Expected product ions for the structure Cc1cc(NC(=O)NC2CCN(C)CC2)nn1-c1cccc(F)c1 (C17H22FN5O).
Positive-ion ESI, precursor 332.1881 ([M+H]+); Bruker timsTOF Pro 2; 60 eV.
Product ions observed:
218.073=84 C11H9FN3O+
175.067=27 C10H8FN2+
163.067=21 C9H8FN2+
151.067=25
150.068=27 C7H8N3O+
148.056=100
141.103=23 C7H13N2O+
135.048=78
122.041=19
98.097=21 C6H12N+
95.030=19 C6H4F+
